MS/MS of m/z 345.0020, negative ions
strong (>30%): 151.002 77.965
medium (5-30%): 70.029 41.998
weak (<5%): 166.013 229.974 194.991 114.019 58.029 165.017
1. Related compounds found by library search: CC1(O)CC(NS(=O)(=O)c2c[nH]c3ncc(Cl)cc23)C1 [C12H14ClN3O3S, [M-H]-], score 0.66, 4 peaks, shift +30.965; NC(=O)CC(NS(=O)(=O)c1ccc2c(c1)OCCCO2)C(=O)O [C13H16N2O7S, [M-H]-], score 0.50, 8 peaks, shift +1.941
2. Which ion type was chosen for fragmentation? [M-H]-
3. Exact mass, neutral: 346.0093
4. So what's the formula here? C12H11FN2O5S2
5. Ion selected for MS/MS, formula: C12H10FN2O5S2-
6. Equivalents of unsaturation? 8
7. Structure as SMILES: c1c(S(=O)(=O)NC(CC(N)=O)C(=O)O)sc2ccc(F)cc12
8. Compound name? (2S)-3-carbamoyl-2-(5-fluoro-1-benzothiophene-2-sulfonamido)propanoic acid
9. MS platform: Orbitrap ID-X
10. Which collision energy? 60% (normalized)
